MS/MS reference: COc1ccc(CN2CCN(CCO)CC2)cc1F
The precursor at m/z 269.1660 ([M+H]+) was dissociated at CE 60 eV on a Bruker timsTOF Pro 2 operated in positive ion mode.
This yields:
S [over 30%]: 77.040, 96.038 [C6H5F+], 139.056 [C8H8FO+]
M [5 to 30%]: 83.031 [C5H4F+], 91.055, 105.034, 109.046 [C7H6F+], 124.033 [C7H5FO+]
